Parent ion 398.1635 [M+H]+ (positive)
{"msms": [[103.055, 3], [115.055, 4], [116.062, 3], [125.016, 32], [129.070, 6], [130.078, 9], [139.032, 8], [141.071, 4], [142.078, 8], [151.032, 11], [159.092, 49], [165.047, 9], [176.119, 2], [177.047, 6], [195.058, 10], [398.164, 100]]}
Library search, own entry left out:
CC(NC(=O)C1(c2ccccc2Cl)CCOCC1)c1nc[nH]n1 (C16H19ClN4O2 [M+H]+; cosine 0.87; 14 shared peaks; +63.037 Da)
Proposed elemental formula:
C22H24ClN3O2
Peak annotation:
195.058 C11H12ClO+, 165.047 C10H10Cl+, 159.092 C10H11N2+, 151.032 C9H8Cl+, 125.016 C7H6Cl+
Are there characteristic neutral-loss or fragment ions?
125.016 = chlorobenzyl
Index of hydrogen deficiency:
12
SMILES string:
Cc1ccc2c(c1)nc(CNC(=O)C1(c3ccccc3Cl)CCOCC1)n2C
Which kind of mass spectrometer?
Bruker timsTOF Pro 2
CE:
20/40/60 eV combined
CCS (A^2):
193.2
